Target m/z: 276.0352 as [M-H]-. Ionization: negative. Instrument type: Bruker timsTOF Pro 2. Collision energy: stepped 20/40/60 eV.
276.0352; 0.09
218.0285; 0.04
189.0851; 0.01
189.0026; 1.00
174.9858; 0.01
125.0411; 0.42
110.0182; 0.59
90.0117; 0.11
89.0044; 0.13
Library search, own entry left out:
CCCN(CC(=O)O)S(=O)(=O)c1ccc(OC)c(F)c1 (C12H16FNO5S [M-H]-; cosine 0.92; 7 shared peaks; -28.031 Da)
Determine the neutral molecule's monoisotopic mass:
277.0420
What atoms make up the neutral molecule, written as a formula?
C10H12FNO5S
Fragment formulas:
218.0285 C8H9FNO3S-, 189.0026 C7H6FO3S-, 125.0411 C7H6FO-, 110.0182 C6H3FO-
SMILES:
COc1cc(S(=O)(=O)N(C)CC(=O)O)ccc1F
Best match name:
2-(N-methyl-4-fluoro-3-methoxybenzenesulfonamido)acetic acid
